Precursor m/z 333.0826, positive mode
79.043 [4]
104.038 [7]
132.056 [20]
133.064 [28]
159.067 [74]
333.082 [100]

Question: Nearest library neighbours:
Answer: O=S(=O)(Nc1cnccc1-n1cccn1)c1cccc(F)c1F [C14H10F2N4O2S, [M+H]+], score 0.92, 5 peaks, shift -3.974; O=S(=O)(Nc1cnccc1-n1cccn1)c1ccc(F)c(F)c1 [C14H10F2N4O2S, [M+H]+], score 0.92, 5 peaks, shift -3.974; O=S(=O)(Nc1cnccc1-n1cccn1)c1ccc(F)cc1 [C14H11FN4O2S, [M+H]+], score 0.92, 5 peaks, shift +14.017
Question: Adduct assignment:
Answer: [M+H]+
Question: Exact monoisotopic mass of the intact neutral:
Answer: 332.0743
Question: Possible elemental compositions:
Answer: C17H17ClN2OS (+0.9 ppm), C9H21ClN4O3S2 (+2.9 ppm), C15H13FN4O2S (+3.0 ppm), C8H13F4N6O2P (-6.2 ppm), C14H12F4N2O3 (-9.3 ppm); 88 CHNOPSFCl formulas within 10 ppm
Question: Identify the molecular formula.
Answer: C15H13FN4O2S
Question: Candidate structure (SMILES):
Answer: Cc1ccc(S(=O)(=O)Nc2cnccc2-n2cccn2)c(F)c1
Question: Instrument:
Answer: Bruker timsTOF Pro 2
Question: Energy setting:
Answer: 20/40/60 eV combined
Question: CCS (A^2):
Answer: 171.1
